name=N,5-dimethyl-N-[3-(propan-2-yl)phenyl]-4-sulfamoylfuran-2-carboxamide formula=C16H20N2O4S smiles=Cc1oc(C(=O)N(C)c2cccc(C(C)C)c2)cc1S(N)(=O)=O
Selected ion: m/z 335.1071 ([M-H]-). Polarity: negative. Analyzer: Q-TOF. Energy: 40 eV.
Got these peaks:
79.982 100 H2NO2S-
107.014 22 C6H3O2-
199.113 17
61.972 16 NOS-
148.113 11 C10H14N-
77.966 9 NO2S-
63.963 6 O2S-
256.133 2 C16H18NO2-
